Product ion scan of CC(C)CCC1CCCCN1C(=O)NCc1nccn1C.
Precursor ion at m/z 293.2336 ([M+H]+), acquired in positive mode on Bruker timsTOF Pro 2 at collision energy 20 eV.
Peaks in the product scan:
strong (>30%): 138.067 [C6H8N3O+] 156.175 [C10H22N+]
medium (5-30%): 95.061 [C5H7N2+]
weak (<5%): 182.154 [C11H20NO+]
CCS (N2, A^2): 177.9
